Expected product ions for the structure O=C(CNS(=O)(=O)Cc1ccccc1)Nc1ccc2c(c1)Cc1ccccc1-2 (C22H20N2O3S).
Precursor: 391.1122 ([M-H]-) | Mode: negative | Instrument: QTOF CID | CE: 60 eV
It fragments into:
30-100%: 180.082
5-30%: 179.073,237.104
0-5%: 63.964
